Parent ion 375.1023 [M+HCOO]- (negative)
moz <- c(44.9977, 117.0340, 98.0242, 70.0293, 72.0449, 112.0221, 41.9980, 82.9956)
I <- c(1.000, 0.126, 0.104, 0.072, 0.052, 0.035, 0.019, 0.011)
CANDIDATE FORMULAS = C17H18N2O3S (+0.9 ppm), C12H21F2O6P (-0.9 ppm), C12H21F3N2OS2 (-1.9 ppm); 38 CHNOPSFCl formulas within 5 ppm
FORMULA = C17H18N2O3S
PRECURSOR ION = C18H19N2O5S-
FRAGMENTS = 117.0340 C8H5O-; 98.0242 C4H4NO2-; 70.0293 C3H4NO-
SMILES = CC(O)(CNC(=O)NCc1cccs1)c1cc2ccccc2o1
INSTRUMENT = Orbitrap ID-X
COLLISION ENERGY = NCE 60
